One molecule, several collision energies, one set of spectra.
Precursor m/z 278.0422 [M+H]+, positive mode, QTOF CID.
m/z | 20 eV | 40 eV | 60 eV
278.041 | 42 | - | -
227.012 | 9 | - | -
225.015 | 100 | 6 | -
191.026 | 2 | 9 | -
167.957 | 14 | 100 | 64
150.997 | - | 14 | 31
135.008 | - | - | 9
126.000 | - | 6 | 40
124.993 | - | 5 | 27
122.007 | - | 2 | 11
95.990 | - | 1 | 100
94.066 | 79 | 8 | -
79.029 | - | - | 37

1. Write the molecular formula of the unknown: C12H11N3OS2
2. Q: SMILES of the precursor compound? C=CCn1c(SCCC#N)nc2sccc2c1=O
